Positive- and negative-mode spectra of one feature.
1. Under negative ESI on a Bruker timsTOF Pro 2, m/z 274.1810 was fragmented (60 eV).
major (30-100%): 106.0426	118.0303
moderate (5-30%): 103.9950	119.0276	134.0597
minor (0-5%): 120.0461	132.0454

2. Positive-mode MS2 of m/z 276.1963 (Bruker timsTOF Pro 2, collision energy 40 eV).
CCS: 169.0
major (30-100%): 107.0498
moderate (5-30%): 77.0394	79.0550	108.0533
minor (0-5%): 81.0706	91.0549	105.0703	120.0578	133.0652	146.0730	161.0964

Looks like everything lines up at 275.1883 from 274.1810 as [M-H]-; 275.1890 from 276.1963 as [M+H]+ neutral.
1. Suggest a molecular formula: C17H25NO2
2. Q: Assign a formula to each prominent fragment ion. from the [M+H]+ precursor, 107.0498 C7H7O+; 79.0550 C6H7+; 77.0394 C6H5+
3. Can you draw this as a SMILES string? Oc1cccc(CN(CC2CC2)CC(O)C2CCC2)c1
